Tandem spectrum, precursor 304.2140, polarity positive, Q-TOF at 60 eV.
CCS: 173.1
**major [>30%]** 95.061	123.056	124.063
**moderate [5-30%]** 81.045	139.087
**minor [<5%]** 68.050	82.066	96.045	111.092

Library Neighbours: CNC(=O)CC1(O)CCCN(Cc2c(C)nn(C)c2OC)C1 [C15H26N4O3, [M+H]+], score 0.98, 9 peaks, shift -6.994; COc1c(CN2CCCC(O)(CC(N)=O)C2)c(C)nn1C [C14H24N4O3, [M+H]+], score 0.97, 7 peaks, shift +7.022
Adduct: [M+H]+
Neutral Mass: 303.2059
Formula: C16H25N5O
Smiles: COc1c(CN2CCCC(n3cc(C)cn3)C2)c(C)nn1C
Name: 1-[(5-methoxy-1,3-dimethyl-1H-pyrazol-4-yl)methyl]-3-(4-methyl-1H-pyrazol-1-yl)piperidine
